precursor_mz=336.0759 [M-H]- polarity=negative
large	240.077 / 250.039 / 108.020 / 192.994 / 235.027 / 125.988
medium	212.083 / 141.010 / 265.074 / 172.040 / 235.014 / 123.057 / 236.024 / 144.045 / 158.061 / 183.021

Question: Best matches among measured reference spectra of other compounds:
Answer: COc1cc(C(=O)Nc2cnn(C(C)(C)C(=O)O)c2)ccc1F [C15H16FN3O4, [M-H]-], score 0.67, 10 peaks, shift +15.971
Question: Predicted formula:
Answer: C15H16ClN3O4
Question: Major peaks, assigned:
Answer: 250.039 C11H9ClN3O2-, 240.077 C13H10N3O2-, 108.020 C4H2N3O-
Question: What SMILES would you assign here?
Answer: COc1cc(C(=O)Nc2cnn(C(C)(C)C(=O)O)c2)ccc1Cl
Question: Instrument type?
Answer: Bruker timsTOF Pro 2
Question: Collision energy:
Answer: 40 eV
Question: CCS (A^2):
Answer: 175.0
